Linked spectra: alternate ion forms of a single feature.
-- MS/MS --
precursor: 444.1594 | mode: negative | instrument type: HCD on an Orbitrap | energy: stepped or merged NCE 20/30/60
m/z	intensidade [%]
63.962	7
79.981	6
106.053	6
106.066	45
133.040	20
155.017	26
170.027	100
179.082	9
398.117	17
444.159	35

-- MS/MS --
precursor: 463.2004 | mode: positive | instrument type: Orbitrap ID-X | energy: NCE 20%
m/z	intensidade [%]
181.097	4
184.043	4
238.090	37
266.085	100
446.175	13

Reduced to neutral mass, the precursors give 445.1667 from 444.1594 as [M-H]-, 445.1666 from 463.2004 as [M+NH4]+.
FORMULA: C22H27N3O5S
FRAGMENTS: from the [M+NH4]+ precursor, 446.175 C22H28N3O5S+; 266.085 C13H16NO3S+; 238.090 C12H16NO2S+; 184.043 C8H10NO2S+; 181.097 C9H13N2O2+
SMILES: c1cc(S(=O)(=O)N2CCC(C(=O)Nc3ccc(NC(=O)OCC)cc3)CC2)ccc1C
